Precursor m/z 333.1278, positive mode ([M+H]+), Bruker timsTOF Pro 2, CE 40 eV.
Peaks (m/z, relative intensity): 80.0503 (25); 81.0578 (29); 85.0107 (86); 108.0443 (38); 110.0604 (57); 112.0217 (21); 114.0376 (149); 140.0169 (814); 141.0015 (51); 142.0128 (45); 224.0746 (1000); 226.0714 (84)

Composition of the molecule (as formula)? C17H20N2O3S
Translate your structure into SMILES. c1(C(=O)Nc2ccccc2O)sc(NC(=O)C(C)(C)C)cc1C
Common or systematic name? 5-(2,2-dimethylpropanamido)-N-(2-hydroxyphenyl)-3-methylthiophene-2-carboxamide
